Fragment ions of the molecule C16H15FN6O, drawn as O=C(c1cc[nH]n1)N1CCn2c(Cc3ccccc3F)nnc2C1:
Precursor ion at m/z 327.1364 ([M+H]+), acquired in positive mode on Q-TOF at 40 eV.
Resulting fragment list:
[95.0246,100]; [109.0453,21]; [136.0562,14]; [138.0668,3]; [162.0717,4]; [178.0781,9]; [190.0778,76]; [208.0885,4]; [216.0939,4]; [233.1202,89]; [327.1378,6]
